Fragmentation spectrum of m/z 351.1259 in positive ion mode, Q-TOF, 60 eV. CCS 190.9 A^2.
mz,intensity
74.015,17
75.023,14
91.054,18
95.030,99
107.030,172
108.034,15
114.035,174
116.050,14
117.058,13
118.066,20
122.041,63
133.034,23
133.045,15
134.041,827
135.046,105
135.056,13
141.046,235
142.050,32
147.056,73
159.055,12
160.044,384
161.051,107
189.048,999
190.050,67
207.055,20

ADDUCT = [M+H]+
NEUTRAL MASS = 350.1179
PRECURSOR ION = C19H16FN4O2+
FRAGMENTS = 189.048 C10H6FN2O+; 160.044 C9H5FN2+; 95.030 C6H4F+
FORMULA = C19H15FN4O2
RDBE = 14
GROUPS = amide, lactam, benzene ring, pyrazole, aryl fluoride
SMILES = O=C1CCc2ccc(NC(=O)c3ccn(-c4ccccc4F)n3)cc2N1
